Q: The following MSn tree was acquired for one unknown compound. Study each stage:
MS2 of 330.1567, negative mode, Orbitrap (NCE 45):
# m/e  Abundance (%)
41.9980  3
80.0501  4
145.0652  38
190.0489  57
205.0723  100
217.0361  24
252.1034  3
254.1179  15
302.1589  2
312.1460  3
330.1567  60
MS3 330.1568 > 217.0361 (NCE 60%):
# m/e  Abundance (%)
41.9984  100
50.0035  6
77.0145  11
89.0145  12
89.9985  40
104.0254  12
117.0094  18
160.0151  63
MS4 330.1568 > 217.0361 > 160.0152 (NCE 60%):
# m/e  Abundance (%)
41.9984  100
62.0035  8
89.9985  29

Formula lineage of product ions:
C16H20N5O3- -(C7H15N)-> C9H5N4O3- -(C2H3NO)-> C7H2N3O2-
Adduct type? [M-H]-
Formula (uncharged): C16H21N5O3
Enter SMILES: Cn1c(=O)c2cc(NC(=O)CCC3CCNC3)cnc2n(C)c1=O
